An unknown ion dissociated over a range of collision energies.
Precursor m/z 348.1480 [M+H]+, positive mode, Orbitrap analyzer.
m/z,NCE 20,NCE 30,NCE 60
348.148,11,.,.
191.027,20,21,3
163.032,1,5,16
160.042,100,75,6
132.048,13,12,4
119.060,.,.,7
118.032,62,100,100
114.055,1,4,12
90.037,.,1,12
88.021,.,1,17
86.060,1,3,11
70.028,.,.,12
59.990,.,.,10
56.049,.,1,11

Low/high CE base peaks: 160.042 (C6H10NO2S+) / 118.032 (C4H8NOS+).
Note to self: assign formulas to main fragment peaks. 160.042 C6H10NO2S+; 132.048 C5H10NOS+; 118.032 C4H8NOS+; 114.055 C5H8NO2+; 90.037 C3H8NS+; 88.021 C3H6NS+; 86.060 C4H8NO+; 70.028 C3H4NO+. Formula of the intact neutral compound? C16H21N5O2S. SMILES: CC(C)c1ccc(-n2nnnc2SCC(=O)N2CCOCC2)cc1.
